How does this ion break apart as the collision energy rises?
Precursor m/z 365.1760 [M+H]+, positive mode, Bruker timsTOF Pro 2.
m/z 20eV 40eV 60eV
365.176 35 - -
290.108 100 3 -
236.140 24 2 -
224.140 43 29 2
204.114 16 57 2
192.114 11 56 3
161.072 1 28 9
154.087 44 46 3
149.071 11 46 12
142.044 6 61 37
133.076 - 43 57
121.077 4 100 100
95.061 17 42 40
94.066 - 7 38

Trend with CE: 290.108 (C13H16N5OS+) dominant early, 121.077 (C7H9N2+) dominant late.
{"fragments": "290.108 C13H16N5OS+, 236.140 C12H18N3O2+, 224.140 C11H18N3O2+, 204.114 C11H14N3O+, 192.114 C10H14N3O+, 161.072 C9H9N2O+, 154.087 C8H12NO2+, 149.071 C8H9N2O+", "formula": "C16H24N6O2S", "smiles": "C(Nc1nc(CC)ns1)C1CC(=O)N(CCOC)C1c1cnn(C)c1"}
